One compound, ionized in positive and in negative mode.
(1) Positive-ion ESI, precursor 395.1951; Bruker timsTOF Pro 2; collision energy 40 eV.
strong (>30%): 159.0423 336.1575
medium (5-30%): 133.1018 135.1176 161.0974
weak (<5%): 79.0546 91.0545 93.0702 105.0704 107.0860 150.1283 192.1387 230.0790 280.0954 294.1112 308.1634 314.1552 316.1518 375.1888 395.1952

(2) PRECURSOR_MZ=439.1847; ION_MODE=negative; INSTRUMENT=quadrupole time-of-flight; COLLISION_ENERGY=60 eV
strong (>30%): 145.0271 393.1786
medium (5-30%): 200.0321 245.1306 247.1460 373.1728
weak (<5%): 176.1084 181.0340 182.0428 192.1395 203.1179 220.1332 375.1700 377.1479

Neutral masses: 394.1878 from 395.1951 as [M+H]+, 394.1865 from 439.1847 as [M+HCOO]-.
1. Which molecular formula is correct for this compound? C21H25F3N2O2
2. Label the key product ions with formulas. from the [M+HCOO]- precursor, 393.1786 C21H24F3N2O2-; 377.1479 C20H20F3N2O2-; 373.1728 C21H23F2N2O2-; 220.1332 C13H18NO2-; 145.0271 C7H4F3-
3. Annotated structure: c1ccc(C(F)(F)F)cc1CNC(=O)C12CC3CC(CC(NC(C)=O)(C3)C1)C2
